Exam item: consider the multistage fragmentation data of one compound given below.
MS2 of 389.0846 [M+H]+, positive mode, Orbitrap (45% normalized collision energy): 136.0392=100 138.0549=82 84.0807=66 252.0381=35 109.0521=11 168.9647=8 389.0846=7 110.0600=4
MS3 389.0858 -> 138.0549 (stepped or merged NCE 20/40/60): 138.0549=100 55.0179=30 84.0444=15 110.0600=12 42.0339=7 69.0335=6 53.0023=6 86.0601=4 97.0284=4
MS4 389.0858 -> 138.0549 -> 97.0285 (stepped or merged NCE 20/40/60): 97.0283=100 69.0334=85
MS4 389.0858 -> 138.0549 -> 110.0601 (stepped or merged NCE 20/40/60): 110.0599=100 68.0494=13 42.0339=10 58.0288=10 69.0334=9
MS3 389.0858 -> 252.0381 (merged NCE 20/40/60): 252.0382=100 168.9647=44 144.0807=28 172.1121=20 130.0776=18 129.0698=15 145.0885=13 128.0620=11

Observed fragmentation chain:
C19H22BrN2O2+ -(C12H14BrN)-> C7H8NO2+ -(C2H3N)-> C5H5O2+
C19H22BrN2O2+ -(C12H14BrN)-> C7H8NO2+ -(CO)-> C6H8NO+
C19H22BrN2O2+ -(C7H7NO2)-> C12H15BrN+
What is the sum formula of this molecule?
C19H21BrN2O2
Any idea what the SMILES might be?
Cn1cc(C(=O)N2CCCCC2Cc2ccccc2Br)ccc1=O
